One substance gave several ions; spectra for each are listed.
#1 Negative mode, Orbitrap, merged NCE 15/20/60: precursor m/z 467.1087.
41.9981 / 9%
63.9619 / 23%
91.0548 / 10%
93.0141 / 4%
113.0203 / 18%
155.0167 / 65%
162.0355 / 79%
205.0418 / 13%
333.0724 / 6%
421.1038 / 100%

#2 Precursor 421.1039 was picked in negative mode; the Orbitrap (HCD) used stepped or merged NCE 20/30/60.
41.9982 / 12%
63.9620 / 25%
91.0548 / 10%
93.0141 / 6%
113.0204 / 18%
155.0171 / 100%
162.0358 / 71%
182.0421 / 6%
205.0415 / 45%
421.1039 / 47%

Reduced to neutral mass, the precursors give 422.1105 from 467.1087 as [M+HCOO]-; 422.1112 from 421.1039 as [M-H]-.
Formula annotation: C20H20F2N2O4S. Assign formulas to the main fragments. from the [M+HCOO]- precursor, 421.1038 C20H19F2N2O4S-; 205.0418 C10H6FN2O2-; 155.0167 C7H7O2S-; 91.0548 C7H7-; 63.9619 O2S-. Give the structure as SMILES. Cc1ccc(S(=O)(=O)CCCN2C(=O)NC(C)(c3ccc(F)cc3F)C2=O)cc1.
